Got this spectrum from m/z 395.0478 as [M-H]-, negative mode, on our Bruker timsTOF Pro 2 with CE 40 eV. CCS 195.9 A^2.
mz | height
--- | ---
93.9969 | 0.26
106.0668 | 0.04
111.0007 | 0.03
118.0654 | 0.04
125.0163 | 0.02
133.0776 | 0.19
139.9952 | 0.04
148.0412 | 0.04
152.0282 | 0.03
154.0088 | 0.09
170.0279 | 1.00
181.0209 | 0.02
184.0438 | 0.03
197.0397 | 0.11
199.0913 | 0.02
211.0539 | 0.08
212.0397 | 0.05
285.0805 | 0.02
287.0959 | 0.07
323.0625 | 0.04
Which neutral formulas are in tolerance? C16H14F5O4P (+0.2 ppm), C17H17ClN2O5S (+1.0 ppm), C12H11F3N4O8 (+5.5 ppm); 233 CHNOPSFCl formulas within 10 ppm. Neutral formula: C17H17ClN2O5S. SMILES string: CNS(=O)(=O)c1ccc(C(=O)N(CC(=O)O)Cc2ccc(Cl)cc2)cc1. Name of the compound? 2-{N-[(4-chlorophenyl)methyl]-1-[4-(methylsulfamoyl)phenyl]formamido}acetic acid.
